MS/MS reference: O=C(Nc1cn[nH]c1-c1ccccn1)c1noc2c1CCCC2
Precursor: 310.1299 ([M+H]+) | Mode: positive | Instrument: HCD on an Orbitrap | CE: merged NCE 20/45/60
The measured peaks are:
m/z  интенсивность  отнесение
96.0441  25  C5H6NO+
104.0492  78  C7H6N+
105.0445  70  C6H5N2+
117.0570  127
131.0602  321
160.0742  66  C8H8N4+
168.0655  39
170.0586  30  C9H6N4+
187.0613  999  C9H7N4O+
196.0617  29
292.1192  76  C16H14N5O+
310.1294  880  C16H16N5O2+
